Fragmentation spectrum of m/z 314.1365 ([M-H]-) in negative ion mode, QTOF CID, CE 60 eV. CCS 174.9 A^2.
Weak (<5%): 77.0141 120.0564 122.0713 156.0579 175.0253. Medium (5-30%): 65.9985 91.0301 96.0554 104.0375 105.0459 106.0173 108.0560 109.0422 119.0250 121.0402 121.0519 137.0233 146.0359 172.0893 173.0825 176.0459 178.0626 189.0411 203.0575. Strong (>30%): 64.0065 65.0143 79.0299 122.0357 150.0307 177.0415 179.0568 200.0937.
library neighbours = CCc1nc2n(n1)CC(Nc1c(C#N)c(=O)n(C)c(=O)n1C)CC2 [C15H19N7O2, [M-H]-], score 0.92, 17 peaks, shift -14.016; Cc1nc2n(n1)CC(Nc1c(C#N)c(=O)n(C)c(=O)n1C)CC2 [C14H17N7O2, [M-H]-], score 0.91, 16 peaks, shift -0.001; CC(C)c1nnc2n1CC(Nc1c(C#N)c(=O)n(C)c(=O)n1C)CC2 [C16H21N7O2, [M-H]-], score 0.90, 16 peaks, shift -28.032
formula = C14H17N7O2
fragments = 177.0415 C7H5N4O2-; 65.0143 C3HN2-; 64.0065 C3N2-
groups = nitrile, pyrimidine
smiles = c1(=O)n(C)c(NC2CCc3nnc(C)n3C2)c(C#N)c(=O)n1C
